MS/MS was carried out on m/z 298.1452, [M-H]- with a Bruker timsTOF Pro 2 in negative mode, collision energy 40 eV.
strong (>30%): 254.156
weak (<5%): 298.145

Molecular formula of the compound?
C18H21NO3
What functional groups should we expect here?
carboxylic acid; amide; benzene ring; piperidine
Top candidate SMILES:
Cc1ccc(C(=O)N2C3CC4CC(C3)CC2C4)cc1C(=O)O
